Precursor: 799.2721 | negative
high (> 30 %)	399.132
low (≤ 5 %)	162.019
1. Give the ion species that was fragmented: [2M-H]-
2. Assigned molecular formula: C22H19F3N2O2
3. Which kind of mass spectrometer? Bruker timsTOF Pro 2
4. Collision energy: 20/40/60 eV combined
5. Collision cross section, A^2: 259.1
